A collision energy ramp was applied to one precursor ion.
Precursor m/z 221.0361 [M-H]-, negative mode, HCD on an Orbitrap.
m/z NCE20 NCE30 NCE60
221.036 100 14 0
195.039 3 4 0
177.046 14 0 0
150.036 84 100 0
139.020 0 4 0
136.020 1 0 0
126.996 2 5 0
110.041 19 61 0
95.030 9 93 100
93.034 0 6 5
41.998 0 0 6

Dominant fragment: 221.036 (C10H6FN2O3-) at low energy, 95.030 (C6H4F-) at high energy.
For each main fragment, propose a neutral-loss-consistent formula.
177.046 C9H6FN2O-, 95.030 C6H4F-
What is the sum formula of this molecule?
C10H7FN2O3
Structural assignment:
O=C(O)c1nn(-c2ccc(F)cc2)cc1O
Compound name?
1-(4-fluorophenyl)-4-hydroxy-1H-pyrazole-3-carboxylic acid
